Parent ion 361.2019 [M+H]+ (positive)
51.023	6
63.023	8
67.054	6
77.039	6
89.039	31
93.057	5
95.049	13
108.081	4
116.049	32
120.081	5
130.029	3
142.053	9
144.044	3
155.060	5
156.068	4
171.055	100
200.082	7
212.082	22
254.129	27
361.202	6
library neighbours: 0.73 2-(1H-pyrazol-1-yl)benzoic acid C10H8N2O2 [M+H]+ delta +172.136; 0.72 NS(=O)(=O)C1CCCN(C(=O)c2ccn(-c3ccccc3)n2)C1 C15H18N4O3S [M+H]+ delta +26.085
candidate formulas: C16H31F3O3S (+0.1 ppm), C22H24N4O (-1.1 ppm), C11H29FN6O4S (-2.4 ppm), C17H24F4N4 (+2.5 ppm), C21H28O5 (+2.6 ppm); 24 CHNOPSFCl formulas within 5 ppm
formula: C22H24N4O
fragments: 254.129 C15H16N3O+; 212.082 C12H10N3O+; 171.055 C10H7N2O+; 142.053 C9H6N2+; 116.049 C8H6N+; 95.049 C6H7O+; 89.039 C7H5+; 63.023 C5H3+
diagnostic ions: 77.039 = phenyl
smiles: CN(c1ccccc1)C1CCN(C(=O)c2ccnn2-c2ccccc2)CC1
instrument: Orbitrap ID-X, MSn scans merged into one pseudo-MS2
collision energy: stepped or merged NCE 20/30/40/60
